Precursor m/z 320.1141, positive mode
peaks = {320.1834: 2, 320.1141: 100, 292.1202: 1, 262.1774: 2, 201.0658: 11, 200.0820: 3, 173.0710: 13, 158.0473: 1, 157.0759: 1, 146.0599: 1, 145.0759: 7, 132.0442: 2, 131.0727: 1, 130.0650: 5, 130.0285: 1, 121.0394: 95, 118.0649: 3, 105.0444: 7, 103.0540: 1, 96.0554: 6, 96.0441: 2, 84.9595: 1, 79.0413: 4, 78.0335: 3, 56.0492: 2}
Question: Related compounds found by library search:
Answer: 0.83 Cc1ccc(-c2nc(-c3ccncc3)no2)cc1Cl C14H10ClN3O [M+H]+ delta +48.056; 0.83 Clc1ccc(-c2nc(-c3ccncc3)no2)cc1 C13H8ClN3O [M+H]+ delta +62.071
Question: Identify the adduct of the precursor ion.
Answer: [M+H]+
Question: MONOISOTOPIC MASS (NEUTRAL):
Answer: 319.1069
Question: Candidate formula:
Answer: C17H13N5O2
Question: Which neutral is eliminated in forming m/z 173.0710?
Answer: C7H5N3O
Question: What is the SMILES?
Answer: Cc1c[nH]c(=O)n1-c1ccc(-c2nc(-c3cccnc3)no2)cc1
Question: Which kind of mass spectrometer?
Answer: Orbitrap ID-X, MSn scans merged into one pseudo-MS2
Question: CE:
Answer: stepped or merged NCE 15/20/40/60
